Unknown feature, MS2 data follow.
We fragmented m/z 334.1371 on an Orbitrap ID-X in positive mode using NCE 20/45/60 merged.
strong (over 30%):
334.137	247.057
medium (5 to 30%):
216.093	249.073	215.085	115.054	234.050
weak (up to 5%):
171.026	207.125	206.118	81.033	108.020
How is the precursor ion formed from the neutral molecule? [M+H]+
Based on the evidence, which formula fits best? C20H19N3S
Give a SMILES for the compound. N1CCN=C1NCc1ccccc1Sc1cccc2ccccc12
Compound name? N-(4,5-dihydro-1H-imidazol-2-yl)-N-[2-(1-naphthylsulfanyl)benzyl]amine
